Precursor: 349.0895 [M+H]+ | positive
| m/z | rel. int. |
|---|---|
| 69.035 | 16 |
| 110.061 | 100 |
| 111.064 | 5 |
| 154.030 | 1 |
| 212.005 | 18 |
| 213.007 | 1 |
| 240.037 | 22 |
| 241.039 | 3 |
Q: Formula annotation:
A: C16H17ClN4OS
Q: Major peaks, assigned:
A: 240.037 C10H11ClN3S+, 212.005 C8H7ClN3S+, 110.061 C6H8NO+
Q: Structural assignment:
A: CCn1c(SCc2nc(C)oc2C)nnc1-c1cccc(Cl)c1
Q: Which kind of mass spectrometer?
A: Bruker timsTOF Pro 2
Q: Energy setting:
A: 40 eV
Q: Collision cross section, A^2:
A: 182.5
